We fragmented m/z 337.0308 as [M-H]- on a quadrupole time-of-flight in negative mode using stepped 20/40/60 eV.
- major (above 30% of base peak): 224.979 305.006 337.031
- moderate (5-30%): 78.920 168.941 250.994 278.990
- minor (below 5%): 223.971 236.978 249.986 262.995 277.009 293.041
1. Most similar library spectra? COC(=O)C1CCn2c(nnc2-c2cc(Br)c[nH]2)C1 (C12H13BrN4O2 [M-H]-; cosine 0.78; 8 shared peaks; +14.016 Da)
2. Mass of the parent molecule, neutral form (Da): 338.0378
3. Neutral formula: C13H15BrN4O2
4. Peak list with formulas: 305.006 C12H10BrN4O-, 278.990 C10H8BrN4O-, 250.994 C9H8BrN4-, 224.979 C7H6BrN4-, 78.920 Br-
5. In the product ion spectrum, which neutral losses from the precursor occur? CH4O (methanol) to 305.006
6. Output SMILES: COC(=O)C1CCc2nnc(-c3cc(Br)c[nH]3)n2CC1
